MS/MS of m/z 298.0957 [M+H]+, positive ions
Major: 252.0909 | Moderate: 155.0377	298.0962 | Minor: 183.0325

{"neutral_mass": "297.0880", "formula": "C13H16ClN3O3", "fragments": "252.0909 C12H15ClN3O+; 183.0325 C8H8ClN2O+; 155.0377 C7H8ClN2+", "neutral_losses": "CH2O2 (formic acid (or H2O + CO)) to 252.0909", "smiles": "CC(C)c1ncc(Cl)c(C(=O)N2CCCC2C(=O)O)n1", "instrument": "Bruker timsTOF Pro 2", "collision_energy": "20 eV", "ccs": "161.7"}
